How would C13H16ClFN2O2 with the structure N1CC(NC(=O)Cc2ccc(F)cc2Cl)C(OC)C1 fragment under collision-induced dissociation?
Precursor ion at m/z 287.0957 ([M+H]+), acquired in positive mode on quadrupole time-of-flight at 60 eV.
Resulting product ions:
(68.050,40) = C4H6N+; (83.029,5); (107.029,19) = C7H4F+; (108.037,14) = C7H5F+; (116.991,6); (143.006,100) = C7H5ClF+
CCS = 163.8
